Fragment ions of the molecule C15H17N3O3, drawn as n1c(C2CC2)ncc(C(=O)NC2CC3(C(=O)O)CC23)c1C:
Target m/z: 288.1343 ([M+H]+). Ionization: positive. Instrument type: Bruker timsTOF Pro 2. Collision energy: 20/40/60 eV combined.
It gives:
161.0716 100 C9H9N2O+
288.1351 99 C15H18N3O3+
94.0294 40 C5H4NO+
178.0975 32 C9H12N3O+
133.0768 13 C8H9N2+
221.0930 11
106.0659 7
93.0341 5 C6H5O+
105.0462 5 C6H5N2+
270.1248 5 C15H16N3O2+
151.0878 5
163.0876 4 C9H11N2O+
66.0349 4 C4H4N+
135.0925 3 C8H11N2+
79.0549 3 C6H7+
204.0686 3
132.0682 3 C8H8N2+
84.0456 2 C4H6NO+
77.0394 2 C6H5+
175.0874 2 C10H11N2O+
